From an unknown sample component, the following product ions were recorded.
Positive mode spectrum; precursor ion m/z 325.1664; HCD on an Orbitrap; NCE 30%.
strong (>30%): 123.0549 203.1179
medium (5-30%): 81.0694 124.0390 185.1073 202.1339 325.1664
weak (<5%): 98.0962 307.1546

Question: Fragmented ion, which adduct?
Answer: [M+H]+
Question: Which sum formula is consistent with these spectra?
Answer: C18H20N4O2
Question: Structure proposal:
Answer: c1cccnc1C(=O)NC1CCCCC1NC(=O)c1ccccn1
